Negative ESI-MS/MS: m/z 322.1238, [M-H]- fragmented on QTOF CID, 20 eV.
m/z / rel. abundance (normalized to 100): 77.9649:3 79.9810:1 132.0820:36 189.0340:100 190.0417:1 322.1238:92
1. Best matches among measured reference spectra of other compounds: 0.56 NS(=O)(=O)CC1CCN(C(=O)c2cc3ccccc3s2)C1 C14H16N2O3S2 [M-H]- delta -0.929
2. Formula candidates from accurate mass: C10H16F3N7O2 (-2.1 ppm), C15H21N3O3S (+2.2 ppm), C10H21F4N3O2S (+6.2 ppm), C9H21ClF3N5O2 (-7.8 ppm); 42 CHNOPSFCl formulas within 10 ppm
3. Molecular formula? C15H21N3O3S
4. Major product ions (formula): 189.0340 C6H9N2O3S-; 132.0820 C9H10N-
5. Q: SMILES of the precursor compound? CC1Cc2ccccc2N1C(=O)C1CCN(S(N)(=O)=O)CC1
